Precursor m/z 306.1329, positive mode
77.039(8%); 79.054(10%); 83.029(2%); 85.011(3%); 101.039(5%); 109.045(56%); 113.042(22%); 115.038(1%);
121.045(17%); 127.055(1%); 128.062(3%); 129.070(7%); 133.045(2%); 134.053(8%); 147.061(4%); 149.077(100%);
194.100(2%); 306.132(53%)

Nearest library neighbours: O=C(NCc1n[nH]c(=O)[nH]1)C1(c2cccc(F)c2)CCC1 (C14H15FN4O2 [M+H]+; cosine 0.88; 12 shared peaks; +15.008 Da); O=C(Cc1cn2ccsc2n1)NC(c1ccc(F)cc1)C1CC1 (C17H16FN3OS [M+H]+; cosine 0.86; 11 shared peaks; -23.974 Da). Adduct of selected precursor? [M+H-H2O]+. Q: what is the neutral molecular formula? C17H22FNO2S. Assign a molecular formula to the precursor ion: C17H21FNOS+. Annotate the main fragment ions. 149.077 C10H10F+; 121.045 C8H6F+; 113.042 C6H9S+; 109.045 C7H6F+; 79.054 C6H7+. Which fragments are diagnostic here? 109.045 = fluorobenzyl; 77.039 = phenyl. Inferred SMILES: c1c(F)cccc1C1(C(=O)NCC2(O)CCSCC2)CCC1. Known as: 1-(3-fluorophenyl)-N-[(4-hydroxythian-4-yl)methyl]cyclobutane-1-carboxamide. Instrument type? Bruker timsTOF Pro 2. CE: 20/40/60 eV combined. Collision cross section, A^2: 171.4.
